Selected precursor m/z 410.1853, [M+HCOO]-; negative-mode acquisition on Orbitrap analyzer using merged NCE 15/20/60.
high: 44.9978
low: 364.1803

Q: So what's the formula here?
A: C19H28ClN3O2
Q: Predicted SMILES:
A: CC(C)(O)CN1CCN(C(=O)NC2CC(c3ccc(Cl)cc3)C2)CC1
